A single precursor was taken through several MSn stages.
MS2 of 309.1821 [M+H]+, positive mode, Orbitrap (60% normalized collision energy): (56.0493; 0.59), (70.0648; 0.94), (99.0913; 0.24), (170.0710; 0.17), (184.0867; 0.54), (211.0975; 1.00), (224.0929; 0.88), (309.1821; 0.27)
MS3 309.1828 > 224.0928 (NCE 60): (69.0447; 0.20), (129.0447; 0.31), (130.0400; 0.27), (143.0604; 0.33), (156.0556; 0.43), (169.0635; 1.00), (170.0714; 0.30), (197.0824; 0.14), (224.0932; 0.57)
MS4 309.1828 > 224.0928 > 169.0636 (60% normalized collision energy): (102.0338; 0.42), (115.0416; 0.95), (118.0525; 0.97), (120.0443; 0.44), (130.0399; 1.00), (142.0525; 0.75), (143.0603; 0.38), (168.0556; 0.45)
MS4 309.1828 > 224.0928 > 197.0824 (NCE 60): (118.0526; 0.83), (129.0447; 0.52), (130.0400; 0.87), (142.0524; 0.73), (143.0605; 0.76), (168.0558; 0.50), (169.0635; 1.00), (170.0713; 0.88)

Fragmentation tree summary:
C17H21N6+ -(C5H11N)-> C12H10N5+ -(CHN)-> C11H9N4+
formula	C17H20N6
smiles	CN1CCN(c2cc3c(nn2)N2CCN3c3ccccc32)CC1
